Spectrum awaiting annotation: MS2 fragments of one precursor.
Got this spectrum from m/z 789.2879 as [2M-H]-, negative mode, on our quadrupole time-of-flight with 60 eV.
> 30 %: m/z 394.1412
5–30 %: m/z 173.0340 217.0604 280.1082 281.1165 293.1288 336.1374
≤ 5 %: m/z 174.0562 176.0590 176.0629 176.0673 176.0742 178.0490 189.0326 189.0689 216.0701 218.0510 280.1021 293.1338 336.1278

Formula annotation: C21H21N3O5
Q: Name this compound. N-(2-methyl-3-oxo-3,4-dihydro-2H-1,4-benzoxazin-6-yl)-2-[3-(2-oxopyrrolidin-1-yl)phenoxy]acetamide
Please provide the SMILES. N(C(=O)COc1cccc(N2CCCC2=O)c1)c1ccc2c(c1)NC(=O)C(C)O2
